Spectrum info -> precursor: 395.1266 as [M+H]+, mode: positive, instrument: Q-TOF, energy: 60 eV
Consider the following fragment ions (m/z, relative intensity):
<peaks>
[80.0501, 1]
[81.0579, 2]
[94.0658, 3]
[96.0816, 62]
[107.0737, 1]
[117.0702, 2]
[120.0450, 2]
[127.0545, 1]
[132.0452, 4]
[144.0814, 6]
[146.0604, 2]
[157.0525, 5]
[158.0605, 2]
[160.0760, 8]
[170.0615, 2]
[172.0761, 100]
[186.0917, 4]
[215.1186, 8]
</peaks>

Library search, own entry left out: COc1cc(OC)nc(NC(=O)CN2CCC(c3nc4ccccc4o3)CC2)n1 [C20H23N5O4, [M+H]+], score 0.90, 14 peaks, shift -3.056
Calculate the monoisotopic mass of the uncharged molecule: 394.1197
Formula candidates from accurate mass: C21H19ClN4O2 (-0.8 ppm), C14H23F4O6P (+6.3 ppm), C24H23ClOS (+8.9 ppm); 179 CHNOPSFCl formulas within 10 ppm
Give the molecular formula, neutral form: C21H19ClN4O2
For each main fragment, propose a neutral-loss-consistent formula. 215.1186 C13H15N2O+; 186.0917 C12H12NO+; 172.0761 C11H10NO+; 160.0760 C10H10NO+; 144.0814 C10H10N+; 132.0452 C8H6NO+; 96.0816 C6H10N+; 94.0658 C6H8N+
Single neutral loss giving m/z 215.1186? C8H5ClN2O
Annotated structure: O=c1[nH]c(CN2CCC(c3nc4ccccc4o3)CC2)nc2ccc(Cl)cc12
